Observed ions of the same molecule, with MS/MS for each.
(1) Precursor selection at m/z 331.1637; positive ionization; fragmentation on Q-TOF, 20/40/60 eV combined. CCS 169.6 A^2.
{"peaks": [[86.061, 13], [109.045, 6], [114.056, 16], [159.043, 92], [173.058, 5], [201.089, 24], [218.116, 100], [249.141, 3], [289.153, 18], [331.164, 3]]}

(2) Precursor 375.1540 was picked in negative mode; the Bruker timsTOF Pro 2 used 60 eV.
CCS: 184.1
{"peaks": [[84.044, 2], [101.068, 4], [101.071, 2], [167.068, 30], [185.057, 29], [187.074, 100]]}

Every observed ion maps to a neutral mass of 330.1564 from 331.1637 as [M+H]+, 330.1558 from 375.1540 as [M+HCOO]-.
State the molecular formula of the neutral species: C16H21F3N2O2
Assigned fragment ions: from the [M+HCOO]- precursor, 187.074 C10H10F3-, 167.068 C10H9F2-
What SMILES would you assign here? CC(=O)NC(C)C(=O)NCC(C)(C)c1cccc(C(F)(F)F)c1
